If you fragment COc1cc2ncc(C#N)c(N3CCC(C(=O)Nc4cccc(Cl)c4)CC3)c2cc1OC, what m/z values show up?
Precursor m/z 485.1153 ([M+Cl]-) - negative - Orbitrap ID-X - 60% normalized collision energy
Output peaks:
[126.0109, 17%]; [184.0504, 2%]; [198.0299, 18%]; [212.0454, 5%]; [213.0533, 100%]; [228.0769, 46%] C12H10N3O2-
